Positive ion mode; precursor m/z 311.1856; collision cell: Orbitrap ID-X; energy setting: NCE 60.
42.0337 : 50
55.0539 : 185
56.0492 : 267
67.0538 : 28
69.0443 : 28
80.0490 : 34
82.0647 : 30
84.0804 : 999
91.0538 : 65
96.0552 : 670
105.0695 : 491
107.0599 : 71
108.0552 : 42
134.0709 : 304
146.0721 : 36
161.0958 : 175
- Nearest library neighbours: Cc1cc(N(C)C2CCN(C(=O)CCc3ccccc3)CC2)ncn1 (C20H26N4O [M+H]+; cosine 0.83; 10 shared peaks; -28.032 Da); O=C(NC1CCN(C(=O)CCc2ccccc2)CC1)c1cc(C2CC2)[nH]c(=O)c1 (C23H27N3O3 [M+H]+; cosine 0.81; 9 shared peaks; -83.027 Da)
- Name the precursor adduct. [M+H]+
- Which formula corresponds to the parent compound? C18H22N4O
- Annotate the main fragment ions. 105.0695 C8H9+; 96.0552 C4H6N3+; 84.0804 C5H10N+
- Diagnostic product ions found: 91.0538 = benzyl/tropylium, 84.0804 = tetrahydropyridinium (piperidine type)
- Putative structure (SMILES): O=C(CCc1ccccc1)N1CCC(Nc2ccncn2)CC1
